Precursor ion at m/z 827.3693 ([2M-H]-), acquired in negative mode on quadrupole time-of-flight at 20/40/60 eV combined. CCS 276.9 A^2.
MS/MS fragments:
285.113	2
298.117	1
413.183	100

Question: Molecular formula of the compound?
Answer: C21H26N4O5
Question: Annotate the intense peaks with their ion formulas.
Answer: 413.183 C21H25N4O5-
Question: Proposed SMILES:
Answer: C1CN(C(=O)Cn2ccc(NC(=O)c3cccc(OCC4CCCO4)c3)n2)CCO1
